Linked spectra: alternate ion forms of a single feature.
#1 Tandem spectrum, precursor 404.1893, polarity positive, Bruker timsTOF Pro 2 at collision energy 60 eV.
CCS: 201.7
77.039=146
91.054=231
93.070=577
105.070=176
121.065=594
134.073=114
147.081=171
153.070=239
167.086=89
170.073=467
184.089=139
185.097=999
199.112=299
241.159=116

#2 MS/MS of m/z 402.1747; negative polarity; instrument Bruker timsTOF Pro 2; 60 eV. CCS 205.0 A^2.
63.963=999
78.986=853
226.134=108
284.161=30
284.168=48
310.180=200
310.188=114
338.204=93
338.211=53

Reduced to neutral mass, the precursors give 403.1820 from 404.1893 as [M+H]+, 403.1820 from 402.1747 as [M-H]-.
What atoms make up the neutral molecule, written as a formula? C22H29NO4S
Key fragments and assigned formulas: from the [M-H]- precursor, 338.211 C22H28NO2-; 310.180 C20H24NO2-; 226.134 C16H18O-; 78.986 CH3O2S-; 63.963 O2S-
Please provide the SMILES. COc1ccc(C23CC4CC(CC(C(=O)NC5CCS(=O)(=O)C5)(C4)C2)C3)cc1
